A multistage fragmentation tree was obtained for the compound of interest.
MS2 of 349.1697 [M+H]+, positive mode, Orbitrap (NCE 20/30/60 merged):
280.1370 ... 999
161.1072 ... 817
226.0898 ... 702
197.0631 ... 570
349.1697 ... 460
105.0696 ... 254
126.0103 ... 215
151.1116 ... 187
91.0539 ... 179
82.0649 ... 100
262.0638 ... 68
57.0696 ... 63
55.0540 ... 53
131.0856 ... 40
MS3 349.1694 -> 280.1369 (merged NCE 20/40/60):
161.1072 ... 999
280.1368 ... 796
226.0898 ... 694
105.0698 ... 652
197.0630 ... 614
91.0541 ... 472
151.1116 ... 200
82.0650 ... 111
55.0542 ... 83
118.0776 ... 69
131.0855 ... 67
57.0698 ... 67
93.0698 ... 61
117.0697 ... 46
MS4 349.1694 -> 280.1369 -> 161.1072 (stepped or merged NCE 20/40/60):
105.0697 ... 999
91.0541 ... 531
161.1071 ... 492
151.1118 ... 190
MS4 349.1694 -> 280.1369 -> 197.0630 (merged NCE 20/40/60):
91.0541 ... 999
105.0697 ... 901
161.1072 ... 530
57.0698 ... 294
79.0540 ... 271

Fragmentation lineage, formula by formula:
C17H25N4O2S+ -(C2H3N3)-> C15H22NO2S+ -(C5H9N)-> C10H13O2S+
FORMULA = C17H24N4O2S
SMILES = CC(C)(C)c1ccc(S(=O)(=O)N2CCC(n3nccn3)CC2)cc1
